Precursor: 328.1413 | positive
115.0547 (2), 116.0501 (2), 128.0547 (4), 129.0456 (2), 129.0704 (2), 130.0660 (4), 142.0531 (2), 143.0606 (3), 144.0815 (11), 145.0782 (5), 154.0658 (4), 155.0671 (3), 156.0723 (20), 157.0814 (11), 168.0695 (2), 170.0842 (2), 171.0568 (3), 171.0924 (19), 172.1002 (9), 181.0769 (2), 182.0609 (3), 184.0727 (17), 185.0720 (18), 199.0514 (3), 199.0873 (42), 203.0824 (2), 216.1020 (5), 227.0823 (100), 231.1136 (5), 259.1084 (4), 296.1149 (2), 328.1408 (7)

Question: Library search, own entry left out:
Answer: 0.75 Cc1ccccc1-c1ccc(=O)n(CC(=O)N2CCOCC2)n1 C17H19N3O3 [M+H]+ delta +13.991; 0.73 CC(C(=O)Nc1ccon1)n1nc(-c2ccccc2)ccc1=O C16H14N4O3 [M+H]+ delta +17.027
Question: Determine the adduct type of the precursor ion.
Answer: [M+H]+
Question: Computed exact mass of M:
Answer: 327.1331
Question: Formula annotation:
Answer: C16H17N5O3
Question: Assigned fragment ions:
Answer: 231.1136 C13H15N2O2+; 227.0823 C13H11N2O2+; 199.0873 C12H11N2O+; 185.0720 C11H9N2O+; 172.1002 C11H12N2+; 171.0924 C11H11N2+; 145.0782 C9H9N2+; 144.0815 C10H10N+
Question: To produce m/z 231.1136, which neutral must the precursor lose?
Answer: C3H3N3O
Question: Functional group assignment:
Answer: ester; amide; methoxy; benzene ring; indole
Question: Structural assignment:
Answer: COC(=O)c1c(NC(=O)C(C)n2cncn2)c2ccccc2n1C
Question: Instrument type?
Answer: Bruker timsTOF Pro 2
Question: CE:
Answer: stepped 20/40/60 eV
Question: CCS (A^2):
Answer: 180.4
